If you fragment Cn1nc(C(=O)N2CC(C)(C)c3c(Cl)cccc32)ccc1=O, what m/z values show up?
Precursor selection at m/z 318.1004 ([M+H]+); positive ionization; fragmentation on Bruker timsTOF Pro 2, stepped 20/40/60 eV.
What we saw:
Peak m/z	102.0344	130.0659	131.0736	137.0355	138.0112	144.0813	145.0889	162.0116	164.0269	166.0064	166.0428	180.0220	180.0583	208.0529	318.1004
intensity	0.02	0.14	0.25	0.07	0.03	0.05	0.07	0.05	0.02	0.21	0.30	0.04	0.06	0.03	1.00
ion	C7H4N+	C9H8N+	C9H9N+	C6H5N2O2+	C7H5ClN+	C10H10N+	C10H11N+	C9H5ClN+	C9H7ClN+	C8H5ClNO+	C9H9ClN+	-	C10H11ClN+	C11H11ClNO+	C16H17ClN3O2+
